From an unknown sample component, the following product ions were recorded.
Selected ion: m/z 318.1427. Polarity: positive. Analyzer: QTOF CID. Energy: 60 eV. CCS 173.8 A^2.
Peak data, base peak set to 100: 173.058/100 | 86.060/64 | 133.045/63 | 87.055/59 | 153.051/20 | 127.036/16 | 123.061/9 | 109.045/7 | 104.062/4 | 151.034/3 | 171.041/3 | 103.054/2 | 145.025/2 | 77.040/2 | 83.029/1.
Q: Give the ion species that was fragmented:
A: [M+H]+
Q: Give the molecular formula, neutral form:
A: C14H18F3N3O2
Q: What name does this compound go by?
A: N-{2-[({[2-methyl-4-(trifluoromethyl)phenyl]methyl}carbamoyl)amino]ethyl}acetamide
Q: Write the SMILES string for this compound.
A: CC(=O)NCCNC(=O)NCc1ccc(C(F)(F)F)cc1C
